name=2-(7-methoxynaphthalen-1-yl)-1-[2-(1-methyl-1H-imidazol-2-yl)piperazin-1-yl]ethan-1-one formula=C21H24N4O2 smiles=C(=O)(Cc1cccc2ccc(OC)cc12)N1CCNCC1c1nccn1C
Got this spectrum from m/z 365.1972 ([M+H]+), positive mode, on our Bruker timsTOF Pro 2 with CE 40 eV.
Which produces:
m/z: 83.0604, int: 999, assignment: C4H7N2+; m/z: 171.0812, int: 869, assignment: C12H11O+; m/z: 97.0762, int: 644, assignment: C5H9N2+; m/z: 283.1443, int: 394, assignment: C17H19N2O2+; m/z: 71.0604, int: 156, assignment: C3H7N2+; m/z: 85.0761, int: 152, assignment: C4H9N2+; m/z: 167.1295, int: 140, assignment: C8H15N4+; m/z: 124.0871, int: 135, assignment: C6H10N3+
CCS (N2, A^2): 181.4
